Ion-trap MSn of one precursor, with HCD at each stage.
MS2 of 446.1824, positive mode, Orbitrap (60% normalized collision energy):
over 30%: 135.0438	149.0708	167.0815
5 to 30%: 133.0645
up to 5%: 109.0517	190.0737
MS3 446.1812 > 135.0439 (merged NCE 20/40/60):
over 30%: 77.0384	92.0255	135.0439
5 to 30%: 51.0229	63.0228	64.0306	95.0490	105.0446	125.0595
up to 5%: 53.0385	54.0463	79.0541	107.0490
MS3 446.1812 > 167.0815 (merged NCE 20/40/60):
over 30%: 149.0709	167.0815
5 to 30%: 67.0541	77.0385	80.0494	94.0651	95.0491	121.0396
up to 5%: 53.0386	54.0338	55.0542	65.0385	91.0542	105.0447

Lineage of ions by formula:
C24H24N5O4+ -(C16H17N5O2)-> C8H7O2+
Question: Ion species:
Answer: [M+H]+
Question: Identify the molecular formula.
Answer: C24H23N5O4
Question: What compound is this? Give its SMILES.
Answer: COc1ccc(-c2nnc(COc3ccc(NC(=O)c4n[nH]c5c4CCCC5)cc3)o2)cc1
